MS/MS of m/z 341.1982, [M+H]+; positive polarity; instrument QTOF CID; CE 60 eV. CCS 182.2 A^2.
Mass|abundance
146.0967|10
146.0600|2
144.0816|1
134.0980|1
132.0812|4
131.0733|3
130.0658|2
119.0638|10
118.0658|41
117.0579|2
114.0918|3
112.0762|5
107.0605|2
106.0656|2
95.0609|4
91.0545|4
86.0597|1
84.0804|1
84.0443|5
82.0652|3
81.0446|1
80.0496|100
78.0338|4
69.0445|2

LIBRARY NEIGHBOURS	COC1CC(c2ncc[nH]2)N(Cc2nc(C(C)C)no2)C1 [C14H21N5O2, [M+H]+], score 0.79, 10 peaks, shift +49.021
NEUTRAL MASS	340.1899
FORMULA	C19H24N4O2
PRECURSOR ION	C19H25N4O2+
FRAGMENTS	146.0967 C10H12N+; 118.0658 C8H8N+; 112.0762 C6H10NO+; 84.0443 C4H6NO+; 80.0496 C5H6N+
DIAGNOSTIC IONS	91.0545 = benzyl/tropylium
SMILES	COC1CC(c2ncc[nH]2)N(CC(=O)N2CCCc3ccccc32)C1
NAME	2-[(4R)-2-(1H-imidazol-2-yl)-4-methoxypyrrolidin-1-yl]-1-(1,2,3,4-tetrahydroquinolin-1-yl)ethan-1-one
